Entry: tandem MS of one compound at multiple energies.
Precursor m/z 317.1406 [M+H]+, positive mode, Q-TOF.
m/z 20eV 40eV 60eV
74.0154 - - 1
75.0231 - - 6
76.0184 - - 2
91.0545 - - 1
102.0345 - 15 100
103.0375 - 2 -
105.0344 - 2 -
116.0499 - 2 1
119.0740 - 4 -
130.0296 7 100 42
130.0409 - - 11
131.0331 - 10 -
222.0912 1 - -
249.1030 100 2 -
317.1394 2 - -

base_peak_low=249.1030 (C16H13N2O+); base_peak_high=102.0345 (C7H4N+)
Which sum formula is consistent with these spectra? C19H16N4O. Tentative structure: N#Cc1ccc(C(=O)NCc2ccc(Cn3cccn3)cc2)cc1.
